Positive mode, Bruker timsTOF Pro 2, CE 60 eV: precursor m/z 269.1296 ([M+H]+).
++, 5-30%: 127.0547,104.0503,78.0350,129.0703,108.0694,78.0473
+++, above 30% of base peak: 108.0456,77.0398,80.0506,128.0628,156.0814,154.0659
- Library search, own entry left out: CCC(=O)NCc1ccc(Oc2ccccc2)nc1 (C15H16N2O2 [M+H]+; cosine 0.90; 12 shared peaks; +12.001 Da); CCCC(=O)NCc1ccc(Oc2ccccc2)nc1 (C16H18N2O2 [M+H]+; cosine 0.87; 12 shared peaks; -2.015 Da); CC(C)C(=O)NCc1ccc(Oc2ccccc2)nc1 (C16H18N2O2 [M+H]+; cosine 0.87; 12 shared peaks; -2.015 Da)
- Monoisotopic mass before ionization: 268.1212
- Proposed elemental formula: C16H16N2O2
- Peak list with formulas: 108.0456 C6H6NO+; 80.0506 C5H6N+; 77.0398 C6H5+
- Motif-indicating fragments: 77.0398 = phenyl
- What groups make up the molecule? amide, benzene ring, pyridine
- Compound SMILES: O(c1ccccc1)c1ccc(CNC(=O)C2CC2)cn1
